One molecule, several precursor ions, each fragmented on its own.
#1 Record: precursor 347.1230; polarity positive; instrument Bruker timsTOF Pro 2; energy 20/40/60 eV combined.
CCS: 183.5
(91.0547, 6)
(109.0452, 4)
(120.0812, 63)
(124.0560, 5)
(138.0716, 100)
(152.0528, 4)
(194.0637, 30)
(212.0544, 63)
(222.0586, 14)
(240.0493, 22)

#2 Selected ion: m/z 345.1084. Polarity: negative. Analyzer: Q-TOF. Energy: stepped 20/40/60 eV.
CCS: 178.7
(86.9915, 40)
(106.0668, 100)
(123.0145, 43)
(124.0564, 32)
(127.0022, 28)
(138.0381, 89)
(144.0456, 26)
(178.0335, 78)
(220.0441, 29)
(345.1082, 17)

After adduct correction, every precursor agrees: 346.1157 from 347.1230 as [M+H]+; 346.1157 from 345.1084 as [M-H]-.
{"formula": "C18H19FN2O2S", "fragments": "from the [M-H]- precursor, 178.0335 C9H8NOS-; 138.0381 C7H8NS-; 124.0564 C7H7FN-; 106.0668 C7H8N-; 86.9915 C3H3OS-", "smiles": "Cc1ccc(NC(=O)CSCC(=O)N(C)c2ccccc2F)cc1", "name": "N-(2-fluorophenyl)-N-methyl-2-({[(4-methylphenyl)carbamoyl]methyl}sulfanyl)acetamide"}
